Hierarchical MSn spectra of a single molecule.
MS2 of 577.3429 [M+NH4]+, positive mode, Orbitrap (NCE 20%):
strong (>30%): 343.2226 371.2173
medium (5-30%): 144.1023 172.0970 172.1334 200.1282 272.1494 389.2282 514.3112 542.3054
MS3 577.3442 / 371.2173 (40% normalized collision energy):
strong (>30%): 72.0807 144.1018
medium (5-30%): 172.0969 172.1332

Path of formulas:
C26H49N4O10+, minus C8H18N2O4 gives C18H31N2O6+
Best-fit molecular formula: C26H45N3O10
Translate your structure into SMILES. CC(O)C(=O)NC(C(=O)OC(C(=O)NC(C(=O)OC(C)C(=O)NC(C(=O)O)C(C)C)C(C)C)C(C)C)C(C)C
